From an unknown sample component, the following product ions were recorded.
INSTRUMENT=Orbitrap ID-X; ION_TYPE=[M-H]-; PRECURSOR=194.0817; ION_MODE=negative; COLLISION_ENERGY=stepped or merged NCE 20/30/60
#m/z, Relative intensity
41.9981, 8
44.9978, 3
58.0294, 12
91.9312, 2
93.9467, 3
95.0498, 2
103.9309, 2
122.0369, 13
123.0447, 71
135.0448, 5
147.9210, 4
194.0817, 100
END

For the [M-H]- case the neutral comes to 194.0817 + 1.0073 = 195.0890 Da.
3 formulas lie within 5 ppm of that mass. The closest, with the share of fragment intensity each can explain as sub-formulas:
C5H14ClN5O +1.5 ppm, 20%
C8H15F2NS -1.8 ppm, 0%
C10H13NO3 -2.9 ppm, 91%
Record: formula C10H13NO3; mass accuracy -2.9 ppm; RDBE 5; chosen by fragment support.
Peak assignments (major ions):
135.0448 C8H7O2-, loss of C2H5NO
123.0447 C7H7O2-, loss of C3H5NO
122.0369 C7H6O2-, loss of C3H6NO
58.0294 C2H4NO-, loss of C8H8O2
41.9981 CNO-, loss of C9H12O2; cyanate
To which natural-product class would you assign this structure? Alkaloids; Tyrosine alkaloids
Reported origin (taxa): Apis mellifera
Conclusion: N-Acetyldopamine, C10H13NO3, CC(=O)NCCc1ccc(O)c(O)c1.
